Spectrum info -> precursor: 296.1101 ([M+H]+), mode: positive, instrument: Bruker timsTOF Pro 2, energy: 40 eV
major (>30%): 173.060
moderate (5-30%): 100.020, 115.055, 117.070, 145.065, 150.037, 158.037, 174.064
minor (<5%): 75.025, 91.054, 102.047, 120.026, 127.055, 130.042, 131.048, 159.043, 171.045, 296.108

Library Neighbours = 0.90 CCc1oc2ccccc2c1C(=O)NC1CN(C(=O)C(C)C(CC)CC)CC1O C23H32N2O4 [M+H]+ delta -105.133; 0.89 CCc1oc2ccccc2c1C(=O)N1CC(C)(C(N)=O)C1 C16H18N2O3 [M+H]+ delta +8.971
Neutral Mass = 295.1020
Candidate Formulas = C18H17NOS (-0.9 ppm), C15H15F2NO3 (+2.8 ppm), C13H17F4NS (+3.5 ppm), C9H17N3O8 (+4.3 ppm), C9H16F2N5O2P (+6.3 ppm); 32 CHNOPSFCl formulas within 10 ppm
Formula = C15H15F2NO3
Precursor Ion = C15H16F2NO3+
Fragments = 158.037 C10H6O2+, 145.065 C10H9O+, 117.070 C9H9+, 115.055 C9H7+, 100.020 C4H3FNO+
Rdbe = 8
Groups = amide, alcohol, benzene ring, furan
Smiles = CCc1oc2ccccc2c1C(=O)N1CC(O)(C(F)F)C1
Name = 3-(difluoromethyl)-1-(2-ethyl-1-benzofuran-3-carbonyl)azetidin-3-ol
